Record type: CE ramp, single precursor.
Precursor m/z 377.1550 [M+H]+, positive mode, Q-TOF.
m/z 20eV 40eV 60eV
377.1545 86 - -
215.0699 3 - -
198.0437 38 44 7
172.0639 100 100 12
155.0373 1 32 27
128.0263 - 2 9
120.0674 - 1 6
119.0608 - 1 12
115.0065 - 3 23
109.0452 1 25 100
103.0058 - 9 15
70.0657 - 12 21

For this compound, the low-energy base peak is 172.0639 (C7H11ClN3+) and the high-energy base peak is 109.0452 (C7H6F+).
{"fragments": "198.0437 C8H9ClN3O+, 172.0639 C7H11ClN3+, 155.0373 C7H8ClN2+, 119.0608 C7H7N2+, 109.0452 C7H6F+, 103.0058 C3H4ClN2+, 70.0657 C4H8N+", "formula": "C19H22ClFN4O", "smiles": "O=C(NCC1(c2ccc(F)cc2)CCC1)N1CCC(n2cc(Cl)cn2)C1"}
